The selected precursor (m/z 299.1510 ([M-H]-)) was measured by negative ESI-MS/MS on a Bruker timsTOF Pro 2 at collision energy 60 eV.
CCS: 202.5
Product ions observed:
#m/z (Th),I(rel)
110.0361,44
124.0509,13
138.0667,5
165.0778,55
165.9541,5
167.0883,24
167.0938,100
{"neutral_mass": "300.1586", "formula": "C16H20N4O2", "rdbe": "9", "smiles": "O=C(CCc1ccccc1)N1CCC(c2nc(=O)[nH][nH]2)CC1", "name": "5-[1-(3-phenylpropanoyl)piperidin-4-yl]-2,3-dihydro-1H-1,2,4-triazol-3-one"}
